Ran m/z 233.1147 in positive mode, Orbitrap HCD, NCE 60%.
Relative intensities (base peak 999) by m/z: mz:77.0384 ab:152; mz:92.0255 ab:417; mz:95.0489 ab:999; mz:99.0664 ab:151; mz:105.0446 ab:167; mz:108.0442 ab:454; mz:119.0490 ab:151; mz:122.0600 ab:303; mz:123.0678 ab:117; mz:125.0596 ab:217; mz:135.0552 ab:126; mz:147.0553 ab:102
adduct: [M+H]+
formula: C10H12N6O
smiles: COc1ccc(N=Nc2c(N)n[nH]c2N)cc1
